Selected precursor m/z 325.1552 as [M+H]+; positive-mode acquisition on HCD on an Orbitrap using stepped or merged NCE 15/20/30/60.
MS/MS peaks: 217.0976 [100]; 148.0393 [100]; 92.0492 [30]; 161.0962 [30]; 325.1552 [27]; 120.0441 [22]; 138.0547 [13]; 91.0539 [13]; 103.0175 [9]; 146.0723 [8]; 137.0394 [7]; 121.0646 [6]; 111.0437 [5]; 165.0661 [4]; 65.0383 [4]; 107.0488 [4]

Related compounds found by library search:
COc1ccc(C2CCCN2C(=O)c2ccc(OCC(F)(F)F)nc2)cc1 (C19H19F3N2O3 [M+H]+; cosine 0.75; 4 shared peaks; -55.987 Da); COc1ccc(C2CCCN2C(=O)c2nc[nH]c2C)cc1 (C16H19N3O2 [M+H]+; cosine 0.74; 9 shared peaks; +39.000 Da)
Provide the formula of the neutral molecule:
C19H20N2O3
Main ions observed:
217.0976 C12H13N2O2+; 148.0393 C8H6NO2+; 92.0492 C6H6N+
Translate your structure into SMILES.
COc1ccccc1C1CCCN1C(=O)c1cccc(C(N)=O)c1
Which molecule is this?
3-[2-(2-methoxyphenyl)pyrrolidine-1-carbonyl]benzamide
